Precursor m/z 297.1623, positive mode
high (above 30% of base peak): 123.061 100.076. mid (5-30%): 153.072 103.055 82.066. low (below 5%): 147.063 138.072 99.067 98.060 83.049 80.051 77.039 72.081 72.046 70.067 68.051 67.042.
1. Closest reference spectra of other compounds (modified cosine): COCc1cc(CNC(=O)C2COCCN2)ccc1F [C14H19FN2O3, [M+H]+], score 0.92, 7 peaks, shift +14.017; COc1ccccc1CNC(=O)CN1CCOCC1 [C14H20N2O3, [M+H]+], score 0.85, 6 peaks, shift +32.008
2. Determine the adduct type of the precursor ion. [M+H]+
3. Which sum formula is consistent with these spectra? C15H21FN2O3
4. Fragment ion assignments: 153.072 C9H10FO+, 123.061 C8H8F+, 100.076 C5H10NO+, 82.066 C5H8N+, 77.039 C6H5+
5. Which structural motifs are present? amide; methoxy; secondary amine; benzene ring; morpholine; aryl fluoride
6. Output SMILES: COCc1cc(CNC(=O)C2NCCOC2C)ccc1F
7. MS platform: Bruker timsTOF Pro 2
8. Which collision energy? 40 eV
